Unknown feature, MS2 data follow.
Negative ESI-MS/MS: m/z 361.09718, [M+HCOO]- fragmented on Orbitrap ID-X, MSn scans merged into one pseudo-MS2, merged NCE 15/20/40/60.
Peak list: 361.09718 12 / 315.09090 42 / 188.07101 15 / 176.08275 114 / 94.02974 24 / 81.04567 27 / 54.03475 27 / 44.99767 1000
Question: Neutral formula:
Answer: C15H16N4O2S
Question: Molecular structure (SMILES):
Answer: Cn1nccc1-c1ccc(CNC(=O)NCc2cccs2)o1
